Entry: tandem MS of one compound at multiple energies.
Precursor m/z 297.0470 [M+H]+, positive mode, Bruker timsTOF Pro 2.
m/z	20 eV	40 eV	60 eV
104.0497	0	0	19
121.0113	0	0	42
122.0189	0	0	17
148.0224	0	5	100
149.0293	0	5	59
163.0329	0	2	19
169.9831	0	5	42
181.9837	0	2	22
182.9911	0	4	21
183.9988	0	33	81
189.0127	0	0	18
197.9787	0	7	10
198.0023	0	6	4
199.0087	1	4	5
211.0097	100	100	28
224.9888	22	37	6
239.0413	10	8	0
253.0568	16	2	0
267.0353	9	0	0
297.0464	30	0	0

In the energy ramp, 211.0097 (C9H8ClN2S+) starts as the base peak and 148.0224 (C8H6NS+) ends as it.
What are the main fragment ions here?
253.0568 C12H14ClN2S+; 224.9888 C9H6ClN2OS+; 211.0097 C9H8ClN2S+; 183.9988 C8H7ClNS+; 181.9837 C8H5ClNS+; 169.9831 C7H5ClNS+; 163.0329 C8H7N2S+; 149.0293 C8H7NS+
What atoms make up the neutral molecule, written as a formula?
C13H13ClN2O2S
What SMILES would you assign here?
O=C(Nc1nc2c(C)ccc(Cl)c2s1)C1(C)COC1
